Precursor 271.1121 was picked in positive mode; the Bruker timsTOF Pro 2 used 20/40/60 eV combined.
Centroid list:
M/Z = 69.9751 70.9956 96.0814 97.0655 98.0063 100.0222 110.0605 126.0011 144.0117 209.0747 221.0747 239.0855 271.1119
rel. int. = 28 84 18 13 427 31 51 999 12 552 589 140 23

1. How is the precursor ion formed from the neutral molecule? [M+H]+
2. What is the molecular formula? C12H18N2O3S
3. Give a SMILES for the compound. COC1(CO)CCCN(C(=O)c2cc(C)sn2)C1
